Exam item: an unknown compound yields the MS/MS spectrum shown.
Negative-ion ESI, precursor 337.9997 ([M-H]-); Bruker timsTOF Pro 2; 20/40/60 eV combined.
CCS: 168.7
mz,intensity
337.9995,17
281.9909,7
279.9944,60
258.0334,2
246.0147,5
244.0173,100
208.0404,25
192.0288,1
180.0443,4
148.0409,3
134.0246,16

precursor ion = C15H10Cl2NO4-
formula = C15H11Cl2NO4
smiles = O=C(O)COc1cccc(NC(=O)c2cccc(Cl)c2Cl)c1
name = 2-[3-(2,3-dichlorobenzamido)phenoxy]acetic acid
